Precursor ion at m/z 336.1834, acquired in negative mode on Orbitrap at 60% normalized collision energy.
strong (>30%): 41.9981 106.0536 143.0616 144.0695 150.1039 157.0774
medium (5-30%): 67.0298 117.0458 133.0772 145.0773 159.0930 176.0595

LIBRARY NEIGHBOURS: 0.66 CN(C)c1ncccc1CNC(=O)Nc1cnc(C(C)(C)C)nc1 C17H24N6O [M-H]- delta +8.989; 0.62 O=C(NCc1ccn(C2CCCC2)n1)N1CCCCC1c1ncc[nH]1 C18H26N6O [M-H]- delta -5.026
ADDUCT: [M-H]-
FORMULA: C19H23N5O
RDBE: 11
SMILES: CCc1nc2ccccc2n1CC(=O)N1CCCCC1c1ncc[nH]1
